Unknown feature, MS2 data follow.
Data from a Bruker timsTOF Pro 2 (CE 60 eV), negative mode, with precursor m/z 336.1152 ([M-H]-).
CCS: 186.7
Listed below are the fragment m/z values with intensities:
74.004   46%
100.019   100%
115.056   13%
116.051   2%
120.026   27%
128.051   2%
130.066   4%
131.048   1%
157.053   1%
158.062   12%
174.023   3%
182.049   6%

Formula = C19H16FN3O2
Smiles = CNC(=O)C1Cc2ccccc2CN1C(=O)c1ccc(F)c(C#N)c1
